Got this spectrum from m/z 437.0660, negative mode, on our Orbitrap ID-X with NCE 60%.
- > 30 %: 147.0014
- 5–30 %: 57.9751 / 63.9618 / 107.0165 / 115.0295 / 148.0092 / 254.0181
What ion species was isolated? [M-H]-. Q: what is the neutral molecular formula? C19H22N2O4S3. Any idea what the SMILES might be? O=S(=O)(Cc1cc(C)ccc1C)Nc1ccc2nc(S(=O)(=O)CCC)sc2c1. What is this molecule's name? 1-(2,5-DIMETHYLPHENYL)-N-[2-(PROPANE-1-SULFONYL)-1,3-BENZOTHIAZOL-6-YL]METHANESULFONAMIDE.
